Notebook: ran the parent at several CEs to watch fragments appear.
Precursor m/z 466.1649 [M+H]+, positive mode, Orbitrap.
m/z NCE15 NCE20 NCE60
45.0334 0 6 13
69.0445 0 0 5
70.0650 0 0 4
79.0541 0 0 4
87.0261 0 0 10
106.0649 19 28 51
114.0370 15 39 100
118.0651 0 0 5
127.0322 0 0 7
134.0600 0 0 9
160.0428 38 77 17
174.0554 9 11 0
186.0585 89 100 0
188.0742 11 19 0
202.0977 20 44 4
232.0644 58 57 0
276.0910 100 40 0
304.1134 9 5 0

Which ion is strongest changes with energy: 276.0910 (C11H18NO5S+) at the low end, 114.0370 (C5H8NS+) at the high end.
Top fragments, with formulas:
276.0910 C11H18NO5S+, 232.0644 C9H14NO4S+, 202.0977 C11H12N3O+, 188.0742 C8H14NO2S+, 186.0585 C8H12NO2S+, 174.0554 C10H8NO2+, 160.0428 C6H10NO2S+, 114.0370 C5H8NS+
Formula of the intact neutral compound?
C21H27N3O7S
Compound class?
Organoheterocyclic compounds > Lactams > Beta lactams
What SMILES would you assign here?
CCOC(=O)OC(C)OC(=O)C1N2C(=O)C(NC(=O)C(N)c3ccccc3)C2SC1(C)C
Putative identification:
bacampicillin
